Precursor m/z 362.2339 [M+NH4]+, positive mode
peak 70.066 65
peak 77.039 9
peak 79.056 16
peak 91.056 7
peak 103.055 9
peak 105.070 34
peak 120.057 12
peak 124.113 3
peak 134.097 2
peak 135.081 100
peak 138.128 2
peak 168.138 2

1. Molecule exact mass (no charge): 344.2012
2. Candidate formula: C19H25FN4O
3. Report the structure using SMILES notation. Cc1nc(C)n(CC2CCCN(C(=O)CCc3ccc(F)cc3)C2)n1
4. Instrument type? Bruker timsTOF Pro 2
5. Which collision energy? 60 eV
6. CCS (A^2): 181.9
